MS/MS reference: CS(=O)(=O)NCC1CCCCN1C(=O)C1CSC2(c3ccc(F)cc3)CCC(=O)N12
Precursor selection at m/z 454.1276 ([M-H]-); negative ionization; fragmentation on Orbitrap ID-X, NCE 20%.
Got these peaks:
strong (>30%): 191.085 [C7H15N2O2S-] 202.067 234.039 262.034
medium (5-30%): 93.996 [CH4NO2S-] 260.107 [C10H18N3O3S-] 342.162 [C19H21FN3O2-] 420.139 [C20H23FN3O4S-] 454.128 [C20H25FN3O4S2-]
weak (<5%): 193.012 236.054 325.135 [C19H18FN2O2-]
